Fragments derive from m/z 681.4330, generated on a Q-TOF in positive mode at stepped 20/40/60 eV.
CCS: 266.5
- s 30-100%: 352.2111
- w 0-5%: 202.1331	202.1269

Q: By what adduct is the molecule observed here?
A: [2M+Na]+
Q: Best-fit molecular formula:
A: C18H27N5O
Q: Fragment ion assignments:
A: 352.2111 C18H27N5NaO+, 202.1331 C12H16N3+
Q: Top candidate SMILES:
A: C(C)(C)Cc1cc(C(=O)N2CCCC2Cn2nc(C)cc2C)[nH]n1
